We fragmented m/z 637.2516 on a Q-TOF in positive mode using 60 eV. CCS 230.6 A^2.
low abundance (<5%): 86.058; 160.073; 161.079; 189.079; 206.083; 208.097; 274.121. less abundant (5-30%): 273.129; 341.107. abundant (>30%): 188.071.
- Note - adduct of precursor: [2M+H]+
- What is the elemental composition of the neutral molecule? C16H18N2O5
- PRECURSOR_FORMULA: C32H37N4O10+
- What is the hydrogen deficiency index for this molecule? 9
- What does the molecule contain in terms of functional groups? carboxylic acid; amide; lactam; benzene ring
- In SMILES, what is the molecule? O=C(NC1CCOC1C(=O)O)c1cccc(N2CCCC2=O)c1
